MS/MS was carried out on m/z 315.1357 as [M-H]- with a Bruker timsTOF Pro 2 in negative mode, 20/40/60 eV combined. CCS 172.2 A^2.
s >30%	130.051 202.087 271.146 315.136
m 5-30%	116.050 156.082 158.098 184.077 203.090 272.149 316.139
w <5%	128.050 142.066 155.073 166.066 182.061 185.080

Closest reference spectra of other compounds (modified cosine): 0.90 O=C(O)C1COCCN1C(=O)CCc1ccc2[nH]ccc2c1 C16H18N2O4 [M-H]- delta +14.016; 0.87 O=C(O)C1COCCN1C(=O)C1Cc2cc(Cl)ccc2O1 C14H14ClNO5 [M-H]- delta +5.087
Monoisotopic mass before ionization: 316.1423
Which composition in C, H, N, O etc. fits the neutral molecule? C17H20N2O4
Fragmentation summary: 271.146 C16H19N2O2-; 184.077 C12H10NO-; 158.098 C11H12N-; 130.051 C5H8NO3-; 116.050 C8H6N-
Observed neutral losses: CO2 (carbon dioxide) to 271.146
Translate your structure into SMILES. O=C(O)C1COCCN1C(=O)CCCc1c[nH]c2ccccc12
